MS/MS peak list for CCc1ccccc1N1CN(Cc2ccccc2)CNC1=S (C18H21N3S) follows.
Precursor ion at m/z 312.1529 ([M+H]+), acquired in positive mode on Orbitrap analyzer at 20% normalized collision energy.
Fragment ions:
HIGH (over 30%): 120.0806 [C8H10N+], 193.0795 [C10H13N2S+]
MID (5 to 30%): 91.0541 [C7H7+], 134.0963 [C9H12N+]
LOW (up to 5%): 164.0529 [C9H10NS+], 166.0686 [C9H12NS+], 312.1535 [C18H22N3S+]
